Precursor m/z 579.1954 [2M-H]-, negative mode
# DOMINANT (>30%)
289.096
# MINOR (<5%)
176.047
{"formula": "C13H14N4O4", "groups": "carboxylic acid, amide, benzene ring, morpholine", "smiles": "Cn1nnc2cc(C(=O)N3CCOCC3C(=O)O)ccc21", "instrument": "Bruker timsTOF Pro 2", "collision_energy": "20 eV", "ccs": "223.2"}
